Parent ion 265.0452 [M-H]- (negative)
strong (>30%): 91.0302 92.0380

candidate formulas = C12H11FN2O2S (-0.2 ppm), C10H5F3N6 (-1.1 ppm), C7H14F3O5P (-2.3 ppm); 19 CHNOPSFCl formulas within 5 ppm
formula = C12H11FN2O2S
fragments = 92.0380 C5H4N2-; 91.0302 C5H3N2-
smiles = O=S(=O)(Cc1ccc(F)cc1)Nc1cccnc1
instrument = Orbitrap ID-X
collision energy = NCE 60%
